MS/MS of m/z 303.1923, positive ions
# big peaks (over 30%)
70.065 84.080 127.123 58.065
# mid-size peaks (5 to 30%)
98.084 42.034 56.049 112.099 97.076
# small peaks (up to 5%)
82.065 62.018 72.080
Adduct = [M+H]+
Candidate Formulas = C20H24F2 (+1.4 ppm), C15H22N6O (-1.6 ppm), C17H25F3O (-2.4 ppm), C14H26N2O5 (+2.8 ppm); 7 CHNOPSFCl formulas within 5 ppm
Formula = C15H22N6O
Fragments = 127.123 C7H15N2+, 84.080 C5H10N+, 70.065 C4H8N+
Smiles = O(C)c1cccc(-c2cn(CCN3CCN(C)CC3)nn2)n1
Instrument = Orbitrap ID-X
Collision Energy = NCE 60%
